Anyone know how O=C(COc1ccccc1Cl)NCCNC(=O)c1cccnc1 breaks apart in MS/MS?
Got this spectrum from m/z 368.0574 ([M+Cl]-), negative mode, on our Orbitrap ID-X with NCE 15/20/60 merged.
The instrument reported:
- large: 332.080 [C16H15ClN3O3-], 368.057
- medium: 122.024, 126.011, 126.995 [C6H4ClO-]
- small: 136.039
